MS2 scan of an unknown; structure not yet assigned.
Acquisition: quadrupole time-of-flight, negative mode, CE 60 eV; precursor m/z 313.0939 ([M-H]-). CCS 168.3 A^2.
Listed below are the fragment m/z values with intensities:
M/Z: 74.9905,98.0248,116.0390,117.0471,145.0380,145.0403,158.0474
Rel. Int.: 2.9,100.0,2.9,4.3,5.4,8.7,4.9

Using [M-H]-, the arithmetic 313.0939 + 1.0073 gives 314.1012 Da for M.
Taking C15H14N4O4 from the 52 candidates at 10 ppm (-1.0 ppm error, RDBE 11).
So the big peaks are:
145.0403 C8H5N2O-, loss of C7H8N2O3
117.0471 C7H5N2-, loss of C8H8N2O4
98.0248 C4H4NO2-, loss of C11H9N3O2
The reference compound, O=C(NCCN1C(=O)CCC1=O)c1nc2ccccc2c(=O)[nH]1, has the formula C15H14N4O4.
